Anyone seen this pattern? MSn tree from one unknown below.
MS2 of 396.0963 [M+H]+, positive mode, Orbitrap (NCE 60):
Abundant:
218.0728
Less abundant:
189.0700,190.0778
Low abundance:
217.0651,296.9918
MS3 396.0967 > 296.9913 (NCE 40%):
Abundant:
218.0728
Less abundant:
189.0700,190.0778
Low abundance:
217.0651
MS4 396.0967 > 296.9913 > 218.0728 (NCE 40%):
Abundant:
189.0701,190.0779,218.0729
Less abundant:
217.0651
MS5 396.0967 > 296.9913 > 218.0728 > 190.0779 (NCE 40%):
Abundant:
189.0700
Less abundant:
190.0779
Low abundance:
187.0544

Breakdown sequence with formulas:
C22H23BrNO+ -(C6H13N)-> C16H10BrO+ -(Br)-> C16H10O+ -(CO)-> C15H10+
Formula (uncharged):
C22H22BrNO
Q: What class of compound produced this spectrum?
Indanes / Indanones
SMILES:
O=C1C(=Cc2ccccc2)C(NC2CCCCC2)c2cc(Br)ccc21
